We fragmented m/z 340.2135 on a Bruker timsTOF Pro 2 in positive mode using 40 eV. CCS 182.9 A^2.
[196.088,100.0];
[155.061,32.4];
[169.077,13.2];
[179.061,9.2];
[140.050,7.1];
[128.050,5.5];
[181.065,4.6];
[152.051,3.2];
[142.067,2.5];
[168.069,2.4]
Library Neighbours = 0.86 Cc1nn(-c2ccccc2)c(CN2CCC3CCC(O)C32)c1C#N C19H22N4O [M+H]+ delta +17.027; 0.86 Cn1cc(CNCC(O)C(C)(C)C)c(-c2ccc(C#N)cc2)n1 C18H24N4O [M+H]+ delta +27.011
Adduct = [M+H]+
Candidate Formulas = C19H25N5O (+0.9 ppm), C17H30N3O2P (-4.0 ppm), C18H30ClN3O (-4.5 ppm), C14H31FN3O3P (-7.3 ppm), C19H30FNOS (+8.9 ppm); 23 CHNOPSFCl formulas within 10 ppm
Formula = C19H25N5O
Fragments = 196.088 C12H10N3+, 179.061 C12H7N2+, 169.077 C11H9N2+, 155.061 C10H7N2+, 140.050 C10H6N+
Rdbe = 10
Smiles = CC(NCc1cn(C)nc1-c1ccc(C#N)cc1)C1CN(C)CCO1
